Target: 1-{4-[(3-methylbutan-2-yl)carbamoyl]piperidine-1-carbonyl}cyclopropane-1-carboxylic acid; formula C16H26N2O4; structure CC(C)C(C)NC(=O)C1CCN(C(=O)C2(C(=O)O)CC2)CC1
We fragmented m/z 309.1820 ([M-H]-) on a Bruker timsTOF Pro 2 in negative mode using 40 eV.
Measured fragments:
mz = [84.0466,152.1079,180.1397,197.1660,265.1950];
I = [1.00,0.51,0.24,0.04,0.02];
Collision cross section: 173.7
